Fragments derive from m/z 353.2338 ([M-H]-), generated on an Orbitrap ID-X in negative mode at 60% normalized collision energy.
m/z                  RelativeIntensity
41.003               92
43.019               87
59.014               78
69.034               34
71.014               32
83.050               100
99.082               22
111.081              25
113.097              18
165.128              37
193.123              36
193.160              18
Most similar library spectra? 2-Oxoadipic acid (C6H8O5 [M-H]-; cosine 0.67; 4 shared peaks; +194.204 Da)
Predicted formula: C20H34O5
Interpreted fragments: 193.123 C12H17O2-; 165.128 C11H17O-; 83.050 C5H7O-; 71.014 C3H3O2-; 69.034 C4H5O-; 59.014 C2H3O2-; 43.019 C2H3O-; 41.003 C2HO-
Are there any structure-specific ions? 59.014 = acetate or sugar cross-ring ion
Likely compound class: Lipids and lipid-like molecules > Fatty Acyls > Eicosanoids
Can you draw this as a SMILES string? CCCCCC(O)C=CC1C(O)CC(O)C1CC=CCCCC(=O)O
What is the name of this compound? (Z)-7-[(1R,3R,5S)-3,5-dihydroxy-2-[(E,3S)-3-hydroxyoct-1-enyl]cyclopentyl]hept-5-enoic acid
Source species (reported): Larix sibirica, Homo sapiens, Allium sativum, Allium cepa and others
